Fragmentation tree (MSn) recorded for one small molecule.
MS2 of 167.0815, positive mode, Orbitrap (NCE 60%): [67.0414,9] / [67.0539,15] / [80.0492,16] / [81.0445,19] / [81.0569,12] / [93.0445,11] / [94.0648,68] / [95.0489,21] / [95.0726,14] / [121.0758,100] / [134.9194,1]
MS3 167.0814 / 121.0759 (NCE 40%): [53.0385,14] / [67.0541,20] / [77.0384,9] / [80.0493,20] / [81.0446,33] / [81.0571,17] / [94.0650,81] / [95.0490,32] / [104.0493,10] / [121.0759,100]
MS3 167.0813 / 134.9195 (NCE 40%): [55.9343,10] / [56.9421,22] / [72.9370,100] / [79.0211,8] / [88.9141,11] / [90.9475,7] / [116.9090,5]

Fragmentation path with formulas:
C8H11N2O2+, minus CH2O2 gives C7H9N2+
{"adduct": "[M+H]+", "formula": "C8H10N2O2", "smiles": "O=C(O)C1CCCc2[nH]ncc21"}
